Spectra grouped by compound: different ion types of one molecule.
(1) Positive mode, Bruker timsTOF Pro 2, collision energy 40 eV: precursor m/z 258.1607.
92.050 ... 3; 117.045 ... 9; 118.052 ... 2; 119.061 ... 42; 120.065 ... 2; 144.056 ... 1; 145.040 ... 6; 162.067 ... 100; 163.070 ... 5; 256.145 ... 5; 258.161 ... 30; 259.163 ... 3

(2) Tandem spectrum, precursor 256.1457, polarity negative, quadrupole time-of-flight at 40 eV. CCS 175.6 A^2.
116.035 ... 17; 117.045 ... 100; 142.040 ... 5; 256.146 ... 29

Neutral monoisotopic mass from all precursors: 257.1534 from 258.1607 as [M+H]+, 257.1530 from 256.1457 as [M-H]-.
MolecularFormula: C15H19N3O. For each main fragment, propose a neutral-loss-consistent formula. from the [M-H]- precursor, 142.040 C8H4N3-, 117.045 C7H5N2-, 116.035 C7H4N2-. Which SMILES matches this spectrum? c1c(C(=O)NC2CCCCC2C)ccc2[nH]cnc12.
